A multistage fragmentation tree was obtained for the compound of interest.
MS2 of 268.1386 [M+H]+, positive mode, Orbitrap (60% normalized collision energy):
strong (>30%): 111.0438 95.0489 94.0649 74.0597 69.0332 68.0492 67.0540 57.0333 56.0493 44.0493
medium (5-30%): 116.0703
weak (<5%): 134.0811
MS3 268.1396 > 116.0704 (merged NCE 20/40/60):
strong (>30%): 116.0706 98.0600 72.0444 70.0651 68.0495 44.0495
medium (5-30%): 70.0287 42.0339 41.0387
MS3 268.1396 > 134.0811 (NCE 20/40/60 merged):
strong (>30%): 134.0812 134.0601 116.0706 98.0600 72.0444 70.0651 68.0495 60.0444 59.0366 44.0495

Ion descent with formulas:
C10H22NO7+ -(C5H12O5)-> C5H10NO2+
C10H22NO7+ -(C5H10O4)-> C5H12NO3+
Anyone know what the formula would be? C10H21NO7. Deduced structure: C(O)C(CO)NC1CC(O)(CO)C(O)C(O)C1O. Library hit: voglibose.
